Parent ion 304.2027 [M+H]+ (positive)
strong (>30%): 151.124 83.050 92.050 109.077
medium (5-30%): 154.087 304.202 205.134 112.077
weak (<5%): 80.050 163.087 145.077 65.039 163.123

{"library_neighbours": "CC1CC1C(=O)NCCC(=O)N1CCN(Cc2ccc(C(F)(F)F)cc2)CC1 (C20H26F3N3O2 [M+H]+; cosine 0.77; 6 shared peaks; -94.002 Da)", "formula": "C17H25N3O2", "fragments": "154.087 C8H12NO2+; 151.124 C9H15N2+; 109.077 C6H9N2+; 92.050 C6H6N+; 83.050 C5H7O+", "groups": "amide, pyridine", "smiles": "CC1CC1C(=O)NCCC(=O)N(Cc1ccccn1)C(C)C", "instrument": "Bruker timsTOF Pro 2", "collision_energy": "stepped 20/40/60 eV", "ccs": "169.5"}
